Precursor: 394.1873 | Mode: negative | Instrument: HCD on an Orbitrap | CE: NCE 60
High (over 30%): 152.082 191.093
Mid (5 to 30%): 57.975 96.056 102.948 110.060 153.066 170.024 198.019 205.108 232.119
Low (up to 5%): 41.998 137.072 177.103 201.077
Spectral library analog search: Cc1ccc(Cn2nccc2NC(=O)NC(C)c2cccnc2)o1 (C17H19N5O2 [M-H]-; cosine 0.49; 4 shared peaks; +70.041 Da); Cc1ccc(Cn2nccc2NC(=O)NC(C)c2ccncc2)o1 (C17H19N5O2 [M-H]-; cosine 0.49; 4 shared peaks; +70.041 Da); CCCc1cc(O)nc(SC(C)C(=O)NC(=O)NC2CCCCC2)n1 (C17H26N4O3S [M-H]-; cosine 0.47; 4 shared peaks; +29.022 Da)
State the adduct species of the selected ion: [M-H]-
From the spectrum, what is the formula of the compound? C21H25N5O3
Candidate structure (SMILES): CCCc1cc(=O)nc(-n2nc(C)cc2NC(=O)CCc2ccc(OC)cc2)[nH]1
